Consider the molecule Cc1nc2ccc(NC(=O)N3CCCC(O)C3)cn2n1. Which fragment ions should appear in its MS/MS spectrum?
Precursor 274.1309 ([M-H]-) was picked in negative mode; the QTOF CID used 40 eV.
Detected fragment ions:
MZ,Relative,label
90.0346,11.9,C6H4N-
106.0392,5.1,
130.0183,9.7,
131.0600,10.4,
147.0674,41.3,C7H7N4-
173.0469,100.0,C8H5N4O-
256.1227,4.9,C13H14N5O-
Ion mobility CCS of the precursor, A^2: 177.0
